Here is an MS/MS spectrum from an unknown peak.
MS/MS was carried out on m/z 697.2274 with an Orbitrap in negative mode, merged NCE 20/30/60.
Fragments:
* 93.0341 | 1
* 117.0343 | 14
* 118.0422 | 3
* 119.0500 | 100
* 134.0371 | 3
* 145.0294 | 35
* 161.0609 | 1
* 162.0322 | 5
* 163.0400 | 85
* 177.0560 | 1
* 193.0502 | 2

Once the [M-H]- adduct is accounted for, M = 697.2274 + 1.0073 = 698.2347 Da.
Formula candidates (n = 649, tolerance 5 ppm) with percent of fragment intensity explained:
C24H36F6N6O11 +0.1 ppm, 100%
C29H40Cl2N8O8 +0.1 ppm, 100%
C38H41F3O5S2 -0.1 ppm, 100%
C28H40F2N2O16 +0.1 ppm, 100%
C39H38O12 -2.4 ppm, 100%
Result: C39H38O12 (-2.4 ppm, RDBE 21). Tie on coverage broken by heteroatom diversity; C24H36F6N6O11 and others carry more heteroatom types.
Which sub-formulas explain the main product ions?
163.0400 C9H7O3-, loss of C30H30O9; coumarate
162.0322 C9H6O3-, loss of C30H31O9
145.0294 C9H5O2-, loss of C30H32O10
119.0500 C8H7O-, loss of C31H30O11
117.0343 C8H5O-, loss of C31H32O11
The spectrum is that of Dadahol A, C39H38O12, SMILES COc1cc(C(O)C(COC(=O)C=Cc2ccc(O)cc2)Oc2c(OC)cc(C=CCOC(=O)C=Cc3ccc(O)cc3)cc2OC)ccc1O.
Into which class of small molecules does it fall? Lignans, neolignans and related compounds
Which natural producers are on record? Artocarpus lacucha, Artocarpus dadah
